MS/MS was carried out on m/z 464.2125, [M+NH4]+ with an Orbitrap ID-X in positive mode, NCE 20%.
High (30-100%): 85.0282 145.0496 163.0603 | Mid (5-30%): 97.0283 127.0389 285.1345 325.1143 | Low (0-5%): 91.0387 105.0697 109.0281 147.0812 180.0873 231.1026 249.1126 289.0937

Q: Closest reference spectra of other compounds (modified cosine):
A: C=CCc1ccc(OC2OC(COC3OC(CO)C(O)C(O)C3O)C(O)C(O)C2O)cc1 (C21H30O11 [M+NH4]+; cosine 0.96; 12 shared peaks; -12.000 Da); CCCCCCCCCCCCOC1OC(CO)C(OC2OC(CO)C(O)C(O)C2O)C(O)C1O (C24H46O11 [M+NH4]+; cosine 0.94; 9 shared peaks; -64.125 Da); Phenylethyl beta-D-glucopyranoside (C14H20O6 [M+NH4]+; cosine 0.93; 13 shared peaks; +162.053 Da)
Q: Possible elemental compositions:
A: C20H30O11 (-0.3 ppm), C16H35ClN4O4S2 (-0.3 ppm), C20H27ClN8S (+4.2 ppm); 98 CHNOPSFCl formulas within 5 ppm
Q: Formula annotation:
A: C20H30O11
Q: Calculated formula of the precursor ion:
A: C20H34NO11+
Q: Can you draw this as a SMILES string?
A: OCC1OC(OCCc2ccccc2)C(OC2OC(CO)C(O)C(O)C2O)C(O)C1O
Q: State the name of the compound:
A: Phenethyl sophoroside
